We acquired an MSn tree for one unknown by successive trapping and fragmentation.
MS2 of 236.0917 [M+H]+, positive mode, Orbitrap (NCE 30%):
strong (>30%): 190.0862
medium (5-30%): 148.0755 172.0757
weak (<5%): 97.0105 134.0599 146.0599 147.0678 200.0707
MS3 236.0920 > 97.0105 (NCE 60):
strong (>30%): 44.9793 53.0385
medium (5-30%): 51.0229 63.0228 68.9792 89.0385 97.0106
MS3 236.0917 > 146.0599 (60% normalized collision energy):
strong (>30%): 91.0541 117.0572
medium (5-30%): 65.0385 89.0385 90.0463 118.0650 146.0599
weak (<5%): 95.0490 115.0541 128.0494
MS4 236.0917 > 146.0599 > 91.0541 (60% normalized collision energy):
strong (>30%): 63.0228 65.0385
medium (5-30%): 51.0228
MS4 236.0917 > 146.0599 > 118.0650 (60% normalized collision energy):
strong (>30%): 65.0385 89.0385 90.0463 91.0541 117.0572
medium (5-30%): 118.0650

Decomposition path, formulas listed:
C12H14NO4+ -(C3H6O3)-> C9H8NO+ -(C2HNO)-> C7H7+
C12H14NO4+ -(C3H6O3)-> C9H8NO+ -(CO)-> C8H8N+
FORMULA: C12H13NO4
SMILES: CC(O)(CN1Cc2ccccc2C1=O)C(=O)O
